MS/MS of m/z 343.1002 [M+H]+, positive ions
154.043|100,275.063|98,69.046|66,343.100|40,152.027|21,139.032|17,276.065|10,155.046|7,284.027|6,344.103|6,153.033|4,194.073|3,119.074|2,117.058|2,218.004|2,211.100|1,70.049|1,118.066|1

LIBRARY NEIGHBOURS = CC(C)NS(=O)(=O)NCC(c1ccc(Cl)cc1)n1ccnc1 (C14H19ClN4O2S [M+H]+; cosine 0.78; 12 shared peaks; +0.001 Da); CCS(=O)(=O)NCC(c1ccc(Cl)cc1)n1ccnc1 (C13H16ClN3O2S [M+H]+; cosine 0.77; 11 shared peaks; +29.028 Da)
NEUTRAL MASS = 342.0917
FORMULA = C14H19ClN4O2S
FRAGMENTS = 284.027 C11H11ClN3O2S+, 275.063 C11H16ClN2O2S+, 152.027 C8H7ClN+, 69.046 C3H5N2+
GROUPS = sulfonamide; benzene ring; imidazole; aryl chloride
NAME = {[2-(4-chlorophenyl)-2-(1H-imidazol-1-yl)ethyl]sulfamoyl}(propyl)amine
SMILES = CCCNS(=O)(=O)NCC(c1ccc(Cl)cc1)n1ccnc1
INSTRUMENT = Bruker timsTOF Pro 2
COLLISION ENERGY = 20 eV
CCS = 182.3
